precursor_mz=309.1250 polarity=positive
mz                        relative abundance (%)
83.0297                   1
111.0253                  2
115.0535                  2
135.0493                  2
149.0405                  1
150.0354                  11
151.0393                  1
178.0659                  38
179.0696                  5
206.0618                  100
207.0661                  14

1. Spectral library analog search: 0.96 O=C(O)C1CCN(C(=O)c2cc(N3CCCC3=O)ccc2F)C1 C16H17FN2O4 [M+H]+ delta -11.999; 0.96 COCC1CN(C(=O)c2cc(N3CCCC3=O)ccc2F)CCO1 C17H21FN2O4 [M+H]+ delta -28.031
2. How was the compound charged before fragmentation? [M+H]+
3. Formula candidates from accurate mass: C16H21O4P (-0.1 ppm), C7H19ClF2N6O3 (+0.7 ppm), C15H17FN2O4 (+1.6 ppm), C18H16F4 (-3.5 ppm), C12H21ClF4O2 (+3.6 ppm); 43 CHNOPSFCl formulas within 10 ppm
4. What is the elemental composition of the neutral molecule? C15H17FN2O4
5. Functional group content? carboxylic acid, amide, lactam, benzene ring, aryl fluoride
6. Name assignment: 3-{[2-fluoro-5-(2-oxopyrrolidin-1-yl)phenyl]formamido}-2-methylpropanoic acid
7. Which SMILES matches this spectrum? CC(CNC(=O)c1cc(N2CCCC2=O)ccc1F)C(=O)O
8. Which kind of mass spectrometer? Bruker timsTOF Pro 2
9. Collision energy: 40 eV
10. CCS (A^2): 171.5
